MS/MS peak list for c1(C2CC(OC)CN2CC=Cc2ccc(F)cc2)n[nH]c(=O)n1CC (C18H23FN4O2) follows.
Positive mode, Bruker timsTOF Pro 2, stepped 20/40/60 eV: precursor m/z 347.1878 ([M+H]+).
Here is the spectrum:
109.0457, 11 [C7H6F+]
115.0551, 24
133.0459, 12 [C9H6F+]
135.0618, 100 [C9H8F+]
234.1296, 7 [C14H17FNO+]
347.1880, 3 [C18H24FN4O2+]
Ion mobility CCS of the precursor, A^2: 185.8
